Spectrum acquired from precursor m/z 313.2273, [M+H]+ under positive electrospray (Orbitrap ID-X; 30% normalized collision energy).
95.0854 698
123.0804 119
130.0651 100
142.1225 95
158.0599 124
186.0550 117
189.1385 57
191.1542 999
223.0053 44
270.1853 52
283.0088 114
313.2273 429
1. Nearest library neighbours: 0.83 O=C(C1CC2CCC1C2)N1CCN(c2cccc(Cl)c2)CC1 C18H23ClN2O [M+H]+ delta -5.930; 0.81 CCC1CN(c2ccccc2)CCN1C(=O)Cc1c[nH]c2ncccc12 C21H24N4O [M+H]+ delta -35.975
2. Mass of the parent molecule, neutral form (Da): 312.2202
3. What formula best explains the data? C20H28N2O
4. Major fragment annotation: 191.1542 C12H19N2+; 189.1385 C12H17N2+; 130.0651 C9H8N+; 123.0804 C8H11O+; 95.0854 C7H11+
5. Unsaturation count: 8
6. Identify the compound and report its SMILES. c1cc(C)c(C)c(N2CCN(C(=O)C3CC4CCC3C4)CC2)c1
